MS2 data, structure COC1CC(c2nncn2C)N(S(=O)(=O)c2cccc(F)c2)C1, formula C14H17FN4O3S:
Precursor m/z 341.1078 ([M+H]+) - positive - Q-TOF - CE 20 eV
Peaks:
341.108:100[C14H18FN4O3S+] 258.060:90[C11H13FNO3S+] 226.034:9[C10H9FNO2S+] 84.056:6[C3H6N3+] 242.040:3
